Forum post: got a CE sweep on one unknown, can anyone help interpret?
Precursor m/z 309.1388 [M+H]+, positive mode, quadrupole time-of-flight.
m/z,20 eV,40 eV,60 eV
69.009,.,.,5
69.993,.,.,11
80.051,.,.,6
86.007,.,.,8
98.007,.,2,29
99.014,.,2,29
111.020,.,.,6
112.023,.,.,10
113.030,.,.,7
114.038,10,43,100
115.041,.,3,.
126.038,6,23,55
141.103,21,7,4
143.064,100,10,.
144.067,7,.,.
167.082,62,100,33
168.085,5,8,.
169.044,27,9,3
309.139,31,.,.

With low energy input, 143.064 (C6H11N2S+) is the prominent product ion; with high energy input, 114.038 (C5H8NS+) is.
Question: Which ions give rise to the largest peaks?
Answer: 169.044 C7H9N2OS+, 167.082 C8H11N2O2+, 143.064 C6H11N2S+, 141.103 C7H13N2O+, 126.038 C6H8NS+, 114.038 C5H8NS+, 99.014 C4H5NS+, 98.007 C4H4NS+
Question: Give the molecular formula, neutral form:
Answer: C14H20N4O2S
Question: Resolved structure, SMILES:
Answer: CC(CNC(=O)Nc1cc(C(C)(C)C)on1)c1nccs1
